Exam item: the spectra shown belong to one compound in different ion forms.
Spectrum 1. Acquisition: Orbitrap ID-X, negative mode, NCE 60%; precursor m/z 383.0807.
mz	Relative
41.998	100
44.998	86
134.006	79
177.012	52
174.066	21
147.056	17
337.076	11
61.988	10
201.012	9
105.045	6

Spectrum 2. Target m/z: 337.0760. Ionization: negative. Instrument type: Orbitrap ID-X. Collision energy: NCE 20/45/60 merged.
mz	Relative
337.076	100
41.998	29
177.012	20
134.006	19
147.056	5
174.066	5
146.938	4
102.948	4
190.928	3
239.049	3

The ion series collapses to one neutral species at 338.0825 from 383.0807 as [M+HCOO]-, 338.0833 from 337.0760 as [M-H]-.
FORMULA: C17H14N4O2S
FRAGMENTS: from the [M-H]- precursor, 177.012 C8H5N2OS-; 174.066 C9H8N3O-; 147.056 C8H7N2O-; 134.006 C7H4NS-; 41.998 CNO-
SMILES: Cn1nccc1-c1ccc(CNC(=O)c2ccc3ncsc3c2)o1
